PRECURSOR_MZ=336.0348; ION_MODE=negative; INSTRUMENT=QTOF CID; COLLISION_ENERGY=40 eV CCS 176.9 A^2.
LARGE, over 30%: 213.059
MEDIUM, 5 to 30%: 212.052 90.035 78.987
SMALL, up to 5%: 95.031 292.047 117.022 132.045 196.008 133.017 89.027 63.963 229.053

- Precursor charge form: [M-H]-
- Neutral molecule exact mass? 337.0420
- Formula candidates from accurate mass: C15H12FNO5S (+0.2 ppm), C16H5F2N5O2 (+2.8 ppm), C18H11NO4S (+3.6 ppm), C15H15NO4S2 (-6.4 ppm); 98 CHNOPSFCl formulas within 10 ppm
- What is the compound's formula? C15H12FNO5S
- Label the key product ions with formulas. 213.059 C13H8FNO-; 212.052 C13H7FNO-; 95.031 C6H4F-; 90.035 C6H4N-; 78.987 CH3O2S-
- Rings/DBs: 10
- Output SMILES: CS(=O)(=O)c1cc(NC(=O)c2cccc(F)c2)cc(C(=O)O)c1
- Identify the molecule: 3-(3-fluorobenzamido)-5-methanesulfonylbenzoic acid
